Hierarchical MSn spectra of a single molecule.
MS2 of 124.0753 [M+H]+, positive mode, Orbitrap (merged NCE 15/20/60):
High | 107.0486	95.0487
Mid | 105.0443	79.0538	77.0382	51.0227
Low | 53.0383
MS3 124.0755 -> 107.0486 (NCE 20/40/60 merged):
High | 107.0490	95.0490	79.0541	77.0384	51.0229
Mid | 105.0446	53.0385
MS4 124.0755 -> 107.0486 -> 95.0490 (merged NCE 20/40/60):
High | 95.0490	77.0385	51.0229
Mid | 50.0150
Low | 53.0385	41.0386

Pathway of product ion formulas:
C7H10NO+ -(H3N)-> C7H7O+ -(C)-> C6H7O+
1. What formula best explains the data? C7H9NO
2. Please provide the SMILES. c1cccc(CN)c1O
3. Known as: 2-(Aminomethyl)phenol
4. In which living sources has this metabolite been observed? Reseda odorata, Fagopyrum esculentum
